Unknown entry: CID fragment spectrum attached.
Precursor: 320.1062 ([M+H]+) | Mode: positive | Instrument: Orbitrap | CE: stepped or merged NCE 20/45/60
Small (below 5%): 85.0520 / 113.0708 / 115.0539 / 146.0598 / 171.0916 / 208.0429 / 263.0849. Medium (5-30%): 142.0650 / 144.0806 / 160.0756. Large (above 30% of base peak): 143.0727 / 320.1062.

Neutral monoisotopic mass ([M+H]+): 320.1062 - 1.0073 = 319.0989 Da
Mass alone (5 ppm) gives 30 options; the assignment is C15H17N3O3S, error -0.4 ppm, RDBE 9.
Assigned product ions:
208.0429 C10H10NO2S+, loss of C5H8N2O
144.0806 C10H10N+, loss of C5H8N2O3S
143.0727 C10H9N+, loss of C5H9N2O3S
142.0650 C10H8N+, loss of C5H10N2O3S
113.0708 C5H9N2O+, loss of C10H9NO2S
Rough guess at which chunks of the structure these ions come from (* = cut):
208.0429 *S(=O)(=O)c1ccc(C)c2ncccc12
144.0806 *c1ccc(C)c2ncccc12
143.0727 *c1ccc(C)c2ncccc12
142.0650 *c1ccc(C)c2ncccc12
Conclusion: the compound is c12cccnc1c(C)ccc2S(=O)(=O)N(C)C1CCNC1=O, formula C15H17N3O3S.
